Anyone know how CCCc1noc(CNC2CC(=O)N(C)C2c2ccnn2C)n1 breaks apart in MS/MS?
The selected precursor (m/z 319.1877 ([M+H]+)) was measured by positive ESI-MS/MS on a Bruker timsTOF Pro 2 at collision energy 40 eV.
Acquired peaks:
'83.060' '8' C4H7N2+
'95.061' '80' C5H7N2+
'96.045' '8' C5H6NO+
'107.061' '9' C6H7N2+
'109.077' '17' C6H9N2+
'119.061' '24' C7H7N2+
'121.077' '40' C7H9N2+
'133.076' '50' C8H9N2+
'134.073' '29' C7H8N3+
'146.072' '8' C8H8N3+
'147.056' '11' C8H7N2O+
'147.080' '9'
'148.088' '70' C8H10N3+
'150.104' '22' C8H12N3+
'164.083' '15' C8H10N3O+
'176.083' '100' C9H10N3O+
'178.098' '33' C9H12N3O+
'189.115' '9' C10H13N4+
'207.125' '27' C10H15N4O+
CCS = 176.8
